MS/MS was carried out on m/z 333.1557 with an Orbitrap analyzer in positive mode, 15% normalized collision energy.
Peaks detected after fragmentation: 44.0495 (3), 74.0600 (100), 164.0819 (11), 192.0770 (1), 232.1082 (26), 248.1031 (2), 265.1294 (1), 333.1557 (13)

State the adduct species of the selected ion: [M+H]+
State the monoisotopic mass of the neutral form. 332.1485
Best-fit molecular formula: C16H20N4O4
What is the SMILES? COCC(N)C(=O)Nc1ccc(OCc2noc(C3CC3)n2)cc1
